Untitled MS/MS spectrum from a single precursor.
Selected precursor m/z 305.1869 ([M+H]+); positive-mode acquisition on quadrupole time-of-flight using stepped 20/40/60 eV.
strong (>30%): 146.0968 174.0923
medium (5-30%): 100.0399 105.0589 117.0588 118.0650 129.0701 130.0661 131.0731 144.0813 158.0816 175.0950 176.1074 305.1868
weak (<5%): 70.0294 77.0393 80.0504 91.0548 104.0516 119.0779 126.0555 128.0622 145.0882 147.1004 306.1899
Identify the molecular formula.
C17H24N2O3
Structure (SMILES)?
COC1CN(C(=O)c2cc(C3CC3)[nH]c2C2CC2)CC1OC
